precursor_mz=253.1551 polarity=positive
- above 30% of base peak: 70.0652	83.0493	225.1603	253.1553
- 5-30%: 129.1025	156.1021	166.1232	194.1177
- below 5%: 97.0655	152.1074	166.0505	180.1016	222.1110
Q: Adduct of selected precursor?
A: [M+H-H2O]+
Q: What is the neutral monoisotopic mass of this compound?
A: 270.1580
Q: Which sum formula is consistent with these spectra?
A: C13H22N2O4
Q: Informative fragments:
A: 70.0652 = pyrrolinium (proline/pyrrolidine immonium)
Q: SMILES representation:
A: N(C)C(=O)C1CCCN1C(=O)CC(C)(C)CC(=O)O
Q: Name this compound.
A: 3,3-dimethyl-5-[2-(methylcarbamoyl)pyrrolidin-1-yl]-5-oxopentanoic acid
Q: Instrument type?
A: Bruker timsTOF Pro 2
Q: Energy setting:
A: 20/40/60 eV combined
Q: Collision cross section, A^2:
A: 155.3
